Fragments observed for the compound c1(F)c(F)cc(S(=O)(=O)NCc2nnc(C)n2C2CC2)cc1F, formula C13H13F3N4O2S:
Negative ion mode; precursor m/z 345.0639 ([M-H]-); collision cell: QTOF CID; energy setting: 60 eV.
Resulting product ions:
s 30-100%	131.011 [C6H2F3-] 111.005 [C6HF2-]
m 5-30%	146.023 111.068 [C4H7N4-] 81.045 [C4H5N2-] 147.007 90.999 [C6F-]
w 0-5%	209.984 [C6H3F3NO2S-] 105.001 194.974 [C6H2F3O2S-]
Collision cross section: 171.4
